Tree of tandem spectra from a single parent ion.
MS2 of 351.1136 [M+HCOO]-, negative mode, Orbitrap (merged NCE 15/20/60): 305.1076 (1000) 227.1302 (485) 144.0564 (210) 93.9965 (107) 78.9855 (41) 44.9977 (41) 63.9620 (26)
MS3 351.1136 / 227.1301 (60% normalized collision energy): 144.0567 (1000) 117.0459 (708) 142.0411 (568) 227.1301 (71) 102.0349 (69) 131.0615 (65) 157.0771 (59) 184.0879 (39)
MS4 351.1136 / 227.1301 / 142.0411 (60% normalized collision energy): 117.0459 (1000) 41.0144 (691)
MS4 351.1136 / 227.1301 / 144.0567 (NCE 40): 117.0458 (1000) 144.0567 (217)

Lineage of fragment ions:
C15H19N4O4S-, minus C2H4O4S gives C13H15N4-, minus C5H11N gives C8H4N3-
C15H19N4O4S-, minus C2H4O4S gives C13H15N4-, minus C5H9N gives C8H6N3-
Q: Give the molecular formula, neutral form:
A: C14H18N4O2S
Q: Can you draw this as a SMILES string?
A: CS(=O)(=O)N1CCC(CNc2ncnc3ccccc23)C1
